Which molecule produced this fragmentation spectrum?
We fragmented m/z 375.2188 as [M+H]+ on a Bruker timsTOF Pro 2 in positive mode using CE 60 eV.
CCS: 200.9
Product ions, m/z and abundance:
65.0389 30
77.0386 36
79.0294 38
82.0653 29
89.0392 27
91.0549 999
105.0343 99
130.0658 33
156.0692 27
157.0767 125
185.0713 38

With [M+H]+ as the ion type, we get M = 375.2188 - 1.0073 = 374.2115.
51 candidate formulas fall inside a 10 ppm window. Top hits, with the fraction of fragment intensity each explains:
C20H27FN4O2 -0.8 ppm, 100%
C21H31N2O2P -2.1 ppm, 100%
C23H26N4O +2.3 ppm, 100%
C22H31ClN2O -2.6 ppm, 100%
Result: C23H26N4O (+2.3 ppm, RDBE 13). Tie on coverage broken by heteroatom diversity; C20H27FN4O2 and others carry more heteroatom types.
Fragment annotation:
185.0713 C11H9N2O+, loss of C12H18N2
157.0767 C10H9N2+, loss of C13H18N2O
130.0658 C9H8N+, loss of C14H19N3O
105.0343 C7H5O+, loss of C16H22N4; benzoyl
91.0549 C7H7+, loss of C16H20N4O; benzyl/tropylium
79.0294 C4H3N2+, loss of C19H24N2O
77.0386 C6H5+, loss of C17H22N4O; phenyl
Product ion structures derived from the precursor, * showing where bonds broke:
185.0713 *C(=O)c1ccc(Cn2cccn2)cc1
157.0767 *c1ccc(Cn2cccn2)cc1
105.0343 *C(=O)c1ccc(*)cc1
91.0549 *Cc1ccccc1
Annotated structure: N-(1-benzylpiperidin-4-yl)-4-[(1H-pyrazol-1-yl)methyl]benzamide (C23H26N4O), c1(CN2CCC(NC(=O)c3ccc(Cn4cccn4)cc3)CC2)ccccc1
